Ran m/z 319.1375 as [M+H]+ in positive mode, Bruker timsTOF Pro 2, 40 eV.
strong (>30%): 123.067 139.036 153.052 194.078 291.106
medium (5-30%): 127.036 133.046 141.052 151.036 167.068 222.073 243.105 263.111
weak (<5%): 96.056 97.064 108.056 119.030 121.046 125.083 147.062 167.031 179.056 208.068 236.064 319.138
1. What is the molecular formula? C16H16F2N4O
2. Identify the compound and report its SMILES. O=C(N1CCn2ncnc2C1)C1(c2ccc(F)cc2F)CCC1
3. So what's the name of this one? 7-[1-(2,4-difluorophenyl)cyclobutanecarbonyl]-5H,6H,7H,8H-[1,2,4]triazolo[1,5-a]pyrazine
